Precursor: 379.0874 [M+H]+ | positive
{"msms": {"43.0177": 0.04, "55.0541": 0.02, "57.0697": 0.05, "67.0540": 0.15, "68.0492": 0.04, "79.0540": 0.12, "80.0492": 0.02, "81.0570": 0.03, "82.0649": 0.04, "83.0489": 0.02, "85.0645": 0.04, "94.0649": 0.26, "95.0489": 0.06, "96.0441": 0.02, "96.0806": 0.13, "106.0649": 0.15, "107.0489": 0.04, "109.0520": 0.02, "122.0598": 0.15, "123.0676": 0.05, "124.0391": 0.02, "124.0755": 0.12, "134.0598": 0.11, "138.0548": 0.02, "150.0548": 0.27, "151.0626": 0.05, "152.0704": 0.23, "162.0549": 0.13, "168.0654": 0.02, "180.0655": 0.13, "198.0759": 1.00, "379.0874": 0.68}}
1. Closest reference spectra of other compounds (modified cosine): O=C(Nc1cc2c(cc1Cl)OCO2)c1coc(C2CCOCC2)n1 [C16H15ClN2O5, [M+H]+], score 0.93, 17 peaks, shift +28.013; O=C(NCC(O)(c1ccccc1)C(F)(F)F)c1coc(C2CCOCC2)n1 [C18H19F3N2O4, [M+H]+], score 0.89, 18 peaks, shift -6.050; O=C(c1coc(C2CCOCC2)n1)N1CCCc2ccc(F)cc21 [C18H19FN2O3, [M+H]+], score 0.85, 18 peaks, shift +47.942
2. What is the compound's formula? C18H19ClN2O3S
3. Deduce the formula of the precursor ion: C18H20ClN2O3S+
4. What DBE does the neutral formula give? 10
5. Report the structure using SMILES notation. O=C(c1coc(C2CCOCC2)n1)N1CCCSc2ccc(Cl)cc21
6. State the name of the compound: 7-chloro-5-[2-(oxan-4-yl)-1,3-oxazole-4-carbonyl]-2,3,4,5-tetrahydro-1,5-benzothiazepine
7. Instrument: Orbitrap ID-X
8. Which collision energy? stepped or merged NCE 20/45/60
